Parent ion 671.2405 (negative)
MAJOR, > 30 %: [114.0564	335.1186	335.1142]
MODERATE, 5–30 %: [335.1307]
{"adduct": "[2M-H]-", "neutral_mass": "336.1241", "formula": "C17H21ClN2O3", "smiles": "O=C(O)C1CCN(C(=O)NCC(c2ccc(Cl)cc2)C2CC2)C1", "instrument": "Bruker timsTOF Pro 2", "collision_energy": "stepped 20/40/60 eV", "ccs": "253.9"}
